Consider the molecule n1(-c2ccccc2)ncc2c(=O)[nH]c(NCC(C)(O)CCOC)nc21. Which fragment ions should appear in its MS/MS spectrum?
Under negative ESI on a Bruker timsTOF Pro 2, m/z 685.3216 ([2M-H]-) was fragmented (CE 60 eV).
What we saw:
{"peaks": [[226.0735,8],[240.0891,79],[282.1005,3],[292.1200,6],[324.1466,15],[342.1565,100]]}
CCS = 270.2
